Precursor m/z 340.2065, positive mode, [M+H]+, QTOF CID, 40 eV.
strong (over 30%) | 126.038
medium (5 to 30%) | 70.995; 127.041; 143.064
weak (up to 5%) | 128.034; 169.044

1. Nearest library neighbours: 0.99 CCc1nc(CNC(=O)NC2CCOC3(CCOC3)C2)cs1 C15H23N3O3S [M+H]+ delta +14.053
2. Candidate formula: C17H29N3O2S
3. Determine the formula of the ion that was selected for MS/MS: C17H30N3O2S+
4. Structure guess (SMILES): CCc1nc(CNC(=O)NCC2CCCOC2C(C)(C)C)cs1
